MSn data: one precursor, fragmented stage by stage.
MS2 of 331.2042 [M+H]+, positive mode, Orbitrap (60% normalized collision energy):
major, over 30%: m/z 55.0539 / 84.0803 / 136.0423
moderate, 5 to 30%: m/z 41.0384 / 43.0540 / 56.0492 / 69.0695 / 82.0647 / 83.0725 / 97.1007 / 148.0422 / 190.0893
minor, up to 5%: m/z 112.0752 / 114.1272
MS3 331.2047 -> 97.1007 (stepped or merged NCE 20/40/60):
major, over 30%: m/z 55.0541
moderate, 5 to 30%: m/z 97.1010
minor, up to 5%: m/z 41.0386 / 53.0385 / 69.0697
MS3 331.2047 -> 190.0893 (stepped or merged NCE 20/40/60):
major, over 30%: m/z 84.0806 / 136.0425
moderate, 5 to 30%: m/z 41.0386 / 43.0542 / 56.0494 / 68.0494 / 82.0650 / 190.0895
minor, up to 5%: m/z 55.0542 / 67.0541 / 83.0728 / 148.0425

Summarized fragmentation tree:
C16H31N2O3S+ -(C9H18N2O3S)-> C7H13+
C16H31N2O3S+ -(C8H15NO)-> C8H16NO2S+
{"formula": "C16H30N2O3S", "smiles": "CCCS(=O)(=O)N1CCC(C(=O)NC2CCCCC2C)CC1"}
